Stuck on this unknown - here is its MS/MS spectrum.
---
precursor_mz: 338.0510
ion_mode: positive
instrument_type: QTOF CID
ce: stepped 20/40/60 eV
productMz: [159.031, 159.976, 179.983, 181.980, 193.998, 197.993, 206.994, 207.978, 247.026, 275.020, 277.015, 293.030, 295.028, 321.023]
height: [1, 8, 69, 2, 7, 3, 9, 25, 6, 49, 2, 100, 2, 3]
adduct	[M+H]+
neutral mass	337.0441
precursor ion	C12H12ClF3N3O3+
fragments	293.030 C11H9ClF3N2O2+, 275.020 C11H7ClF3N2O+, 179.983 C6H2ClF3N+
formula	C12H11ClF3N3O3
smiles	NC(=O)C1(NC(=O)c2ncc(C(F)(F)F)cc2Cl)CCOC1
